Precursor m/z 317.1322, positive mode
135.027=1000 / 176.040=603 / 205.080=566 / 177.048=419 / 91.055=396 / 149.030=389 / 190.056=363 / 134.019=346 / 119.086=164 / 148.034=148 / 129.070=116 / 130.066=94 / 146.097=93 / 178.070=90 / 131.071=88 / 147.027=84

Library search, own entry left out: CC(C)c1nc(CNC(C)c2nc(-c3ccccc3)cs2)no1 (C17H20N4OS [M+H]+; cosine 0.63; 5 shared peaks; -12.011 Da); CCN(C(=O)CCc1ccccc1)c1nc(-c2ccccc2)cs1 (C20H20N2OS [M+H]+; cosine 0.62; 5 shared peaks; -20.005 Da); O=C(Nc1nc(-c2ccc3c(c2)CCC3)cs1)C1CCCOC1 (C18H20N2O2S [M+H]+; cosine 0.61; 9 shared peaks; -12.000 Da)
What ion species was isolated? [M+H]+
Neutral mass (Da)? 316.1245
Best-fit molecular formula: C17H20N2O2S
Note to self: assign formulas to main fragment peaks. 205.080 C11H13N2S+, 190.056 C10H10N2S+, 177.048 C9H9N2S+, 176.040 C9H8N2S+, 91.055 C7H7+
Structural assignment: CCc1ccc(-c2csc(NC(=O)C3CCOCC3)n2)cc1
Instrument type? Bruker timsTOF Pro 2
Which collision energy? 60 eV
Collision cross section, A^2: 180.0
